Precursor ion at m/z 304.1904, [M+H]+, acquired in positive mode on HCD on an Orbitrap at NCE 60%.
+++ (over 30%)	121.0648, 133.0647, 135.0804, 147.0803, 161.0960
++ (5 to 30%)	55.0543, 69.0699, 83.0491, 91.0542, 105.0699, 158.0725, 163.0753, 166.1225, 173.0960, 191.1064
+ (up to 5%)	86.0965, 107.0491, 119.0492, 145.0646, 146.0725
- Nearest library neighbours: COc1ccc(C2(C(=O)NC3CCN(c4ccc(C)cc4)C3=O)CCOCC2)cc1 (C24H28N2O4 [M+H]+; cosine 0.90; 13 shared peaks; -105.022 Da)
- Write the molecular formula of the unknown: C18H25NO3
- What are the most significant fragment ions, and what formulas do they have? 161.0960 C11H13O+; 147.0803 C10H11O+; 135.0804 C9H11O+; 133.0647 C9H9O+; 121.0648 C8H9O+
- Name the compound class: Benzene and substituted derivatives
- 2D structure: O(C)c1ccc(C2(C(=O)N3CCCCC3)CCOCC2)cc1
